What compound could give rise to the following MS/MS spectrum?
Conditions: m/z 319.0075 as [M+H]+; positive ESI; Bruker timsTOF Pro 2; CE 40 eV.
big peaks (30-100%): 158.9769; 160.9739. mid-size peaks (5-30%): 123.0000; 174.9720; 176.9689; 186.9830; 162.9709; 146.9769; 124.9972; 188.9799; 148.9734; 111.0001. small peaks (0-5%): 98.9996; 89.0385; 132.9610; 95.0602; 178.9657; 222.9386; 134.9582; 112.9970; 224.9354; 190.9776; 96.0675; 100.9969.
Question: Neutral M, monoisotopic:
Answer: 317.9997
Question: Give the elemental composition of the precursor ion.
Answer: C12H13Cl2N2O2S+
Question: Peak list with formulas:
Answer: 158.9769 C7H5Cl2+, 146.9769 C6H5Cl2+, 123.0000 C7H4Cl+
Question: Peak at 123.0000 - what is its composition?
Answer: C7H4Cl+
Question: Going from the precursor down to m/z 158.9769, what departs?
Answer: C5H8N2O2S
Question: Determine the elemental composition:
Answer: C12H12Cl2N2O2S
Question: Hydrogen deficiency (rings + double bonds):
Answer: 7
Question: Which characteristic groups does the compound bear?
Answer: benzene ring, pyrazole, aryl chloride
Question: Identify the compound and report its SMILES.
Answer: Cc1cc(C)n(S(=O)(=O)c2cc(C)c(Cl)cc2Cl)n1
